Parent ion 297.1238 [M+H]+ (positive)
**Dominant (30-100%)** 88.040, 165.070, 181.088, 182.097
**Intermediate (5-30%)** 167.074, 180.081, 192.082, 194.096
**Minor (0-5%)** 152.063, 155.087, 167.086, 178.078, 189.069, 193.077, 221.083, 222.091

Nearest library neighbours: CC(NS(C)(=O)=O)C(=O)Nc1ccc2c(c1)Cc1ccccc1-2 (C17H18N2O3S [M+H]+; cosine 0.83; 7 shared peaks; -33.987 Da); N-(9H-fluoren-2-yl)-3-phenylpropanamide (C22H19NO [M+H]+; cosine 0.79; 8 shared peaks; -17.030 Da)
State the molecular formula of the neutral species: C17H16N2O3
Annotated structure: COC(=O)NCC(=O)Nc1ccc2c(c1)Cc1ccccc1-2
Instrument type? Bruker timsTOF Pro 2
Which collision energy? 40 eV
